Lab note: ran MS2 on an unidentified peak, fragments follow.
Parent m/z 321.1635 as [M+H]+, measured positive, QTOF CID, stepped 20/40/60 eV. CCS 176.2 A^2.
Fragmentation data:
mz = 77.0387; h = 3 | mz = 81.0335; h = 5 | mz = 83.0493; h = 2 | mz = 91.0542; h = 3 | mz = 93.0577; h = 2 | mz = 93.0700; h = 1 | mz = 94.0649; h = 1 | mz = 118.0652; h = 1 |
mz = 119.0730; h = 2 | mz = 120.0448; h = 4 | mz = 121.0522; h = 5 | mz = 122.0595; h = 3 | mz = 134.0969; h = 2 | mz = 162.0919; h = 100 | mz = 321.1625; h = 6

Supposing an [M+H]+ ion, M works out to 321.1635 - 1.0073 = 320.1562 Da.
Taking C17H24N2O2S from the 34 candidates at 10 ppm (+1.2 ppm error, RDBE 7).
Reading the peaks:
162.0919 C10H12NO+, loss of C7H13NOS
121.0522 C7H7NO+, loss of C10H18NOS
120.0448 C7H6NO+, loss of C10H19NOS
91.0542 C7H7+, loss of C10H18N2O2S
81.0335 C5H5O+, loss of C12H20N2OS
Fragment-to-structure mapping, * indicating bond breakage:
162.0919 *C(=O)c1cc(C)n(C2CC2)c1C
121.0522 *C(=O)c1cc(C)n(*)c1C
120.0448 *C(=O)c1cc(C)n(*)c1C
81.0335 *C1CCOCC1*
The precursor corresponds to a C17H24N2O2S species with structure C(=O)(c1cc(C)n(C2CC2)c1C)N1CCSC2COCCC21.
